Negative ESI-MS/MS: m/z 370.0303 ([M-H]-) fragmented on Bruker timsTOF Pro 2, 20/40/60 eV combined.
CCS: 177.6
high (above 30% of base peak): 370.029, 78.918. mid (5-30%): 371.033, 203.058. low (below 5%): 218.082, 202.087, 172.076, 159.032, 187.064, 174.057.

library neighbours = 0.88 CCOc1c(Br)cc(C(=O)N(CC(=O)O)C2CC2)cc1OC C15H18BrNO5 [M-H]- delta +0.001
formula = C15H18BrNO5
diagnostic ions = 78.918 = bromide
rdbe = 7
groups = carboxylic acid, amide, methoxy, benzene ring, pyrrolidine, aryl bromide
smiles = CCOc1c(Br)cc(C(=O)N2CCCC2C(=O)O)cc1OC
